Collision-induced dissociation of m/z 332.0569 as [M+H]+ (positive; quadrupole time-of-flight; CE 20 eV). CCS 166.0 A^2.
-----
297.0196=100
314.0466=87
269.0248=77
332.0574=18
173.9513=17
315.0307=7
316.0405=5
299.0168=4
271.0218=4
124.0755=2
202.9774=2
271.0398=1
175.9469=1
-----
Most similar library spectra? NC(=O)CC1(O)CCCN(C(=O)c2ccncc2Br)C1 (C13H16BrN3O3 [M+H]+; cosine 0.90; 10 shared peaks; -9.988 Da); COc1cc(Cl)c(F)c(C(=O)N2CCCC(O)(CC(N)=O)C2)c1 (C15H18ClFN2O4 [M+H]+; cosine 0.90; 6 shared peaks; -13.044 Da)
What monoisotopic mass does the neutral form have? 331.0490
Formula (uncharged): C13H15Cl2N3O3
Give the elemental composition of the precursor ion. C13H16Cl2N3O3+
Formula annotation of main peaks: 314.0466 C13H14Cl2N3O2+, 297.0196 C13H11Cl2N2O2+, 269.0248 C12H11Cl2N2O+
Name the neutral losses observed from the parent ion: H2O (water) to 314.0466
What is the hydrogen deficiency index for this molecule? 7
Detected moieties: amide; alcohol; pyridine; piperidine; aryl chloride
Report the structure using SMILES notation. NC(=O)CC1(O)CCCN(C(=O)c2c(Cl)cncc2Cl)C1
